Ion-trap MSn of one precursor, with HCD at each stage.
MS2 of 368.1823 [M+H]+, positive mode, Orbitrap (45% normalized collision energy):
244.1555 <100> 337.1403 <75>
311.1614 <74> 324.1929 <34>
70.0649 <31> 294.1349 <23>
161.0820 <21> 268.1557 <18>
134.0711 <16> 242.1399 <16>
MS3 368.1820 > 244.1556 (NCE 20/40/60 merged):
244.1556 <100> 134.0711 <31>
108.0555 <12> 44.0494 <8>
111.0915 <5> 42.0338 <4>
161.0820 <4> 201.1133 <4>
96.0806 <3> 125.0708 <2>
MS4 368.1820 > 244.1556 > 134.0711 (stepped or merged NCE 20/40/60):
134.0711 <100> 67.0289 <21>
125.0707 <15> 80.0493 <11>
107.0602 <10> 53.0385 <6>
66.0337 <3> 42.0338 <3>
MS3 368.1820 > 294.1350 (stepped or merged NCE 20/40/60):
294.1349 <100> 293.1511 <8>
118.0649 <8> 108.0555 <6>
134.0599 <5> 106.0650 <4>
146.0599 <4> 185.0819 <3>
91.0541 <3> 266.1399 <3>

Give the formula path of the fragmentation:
C18H22N7O2+ -(C5H4N2O2)-> C13H18N5+ -(C6H10N2)-> C7H8N3+
FORMULA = C18H21N7O2
SMILES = Cc1cc2c(N3CC4CN(c5cc(=O)n(C)c(=O)[nH]5)CC4C3)nccn2n1
